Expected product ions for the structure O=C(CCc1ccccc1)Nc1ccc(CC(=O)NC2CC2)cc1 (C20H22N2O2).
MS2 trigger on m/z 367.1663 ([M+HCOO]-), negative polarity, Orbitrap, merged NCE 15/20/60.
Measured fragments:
M/Z	41.9980	44.9977	58.0292	189.1023	237.1149	238.1228	321.1608
int	6	19	10	13	3	2	100
ann	CNO-	-	C2H4NO-	-	-	C16H16NO-	C20H21N2O2-
